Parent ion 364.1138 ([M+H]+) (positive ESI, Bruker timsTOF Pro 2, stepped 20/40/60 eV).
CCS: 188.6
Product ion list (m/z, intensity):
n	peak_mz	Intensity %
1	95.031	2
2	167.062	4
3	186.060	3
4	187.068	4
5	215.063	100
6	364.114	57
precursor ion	C17H19FN3O3S+
fragments	187.068 C11H8FN2+
formula	C17H18FN3O3S
rdbe	10
smiles	O=C(NCC1CCS(=O)(=O)C1)c1cccnc1Nc1cccc(F)c1
